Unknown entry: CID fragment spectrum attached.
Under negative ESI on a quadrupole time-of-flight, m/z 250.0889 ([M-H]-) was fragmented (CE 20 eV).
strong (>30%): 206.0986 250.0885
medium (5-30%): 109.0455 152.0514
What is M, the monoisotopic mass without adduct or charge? 251.0958. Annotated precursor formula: C13H13FNO3-. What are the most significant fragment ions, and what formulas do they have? 206.0986 C12H13FNO-, 152.0514 C8H7FNO-, 109.0455 C7H6F-. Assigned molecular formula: C13H14FNO3. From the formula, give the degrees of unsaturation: 7. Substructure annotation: carboxylic acid, amide, benzene ring, pyrrolidine, aryl fluoride. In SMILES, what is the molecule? Cc1ccc(C(=O)N2CCC(C(=O)O)C2)cc1F.
